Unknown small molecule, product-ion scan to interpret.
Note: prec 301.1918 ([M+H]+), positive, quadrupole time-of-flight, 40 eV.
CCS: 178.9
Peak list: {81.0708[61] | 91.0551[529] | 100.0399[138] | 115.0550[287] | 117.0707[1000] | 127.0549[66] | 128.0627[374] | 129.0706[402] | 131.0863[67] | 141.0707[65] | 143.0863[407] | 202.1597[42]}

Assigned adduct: [M+H]+. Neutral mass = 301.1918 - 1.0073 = 300.1845 Da.
Even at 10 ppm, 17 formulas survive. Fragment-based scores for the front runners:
C18H24N2O2 +2.5 ppm, 98%
C8H22F2N8O2 +3.8 ppm, 56%
C11H21FN8O +7.6 ppm, 58%
C13H22F2N6 -9.6 ppm, 58%
C13H22F2N6 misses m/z 100.0399; C18H24N2O2 gets it as C4H6NO2+.
Result: C18H24N2O2 explains the most MS/MS signal at +2.5 ppm, RDBE 8.
Interpretation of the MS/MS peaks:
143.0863 C11H11+, loss of C7H14N2O2
129.0706 C10H9+, loss of C8H16N2O2
128.0627 C10H8+, loss of C8H17N2O2
117.0707 C9H9+, loss of C9H16N2O2
91.0551 C7H7+, loss of C11H18N2O2; benzyl/tropylium
Fragment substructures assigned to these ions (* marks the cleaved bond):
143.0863 *CCC(*)C=Cc1ccccc1
129.0706 *CC(*)C=Cc1ccccc1
128.0627 *CC(*)C=Cc1ccccc1
117.0707 *C(*)C=Cc1ccccc1
Hence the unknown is CNC(=O)CC(=O)N1CCCCCC1C=Cc1ccccc1, corresponding to C18H24N2O2.
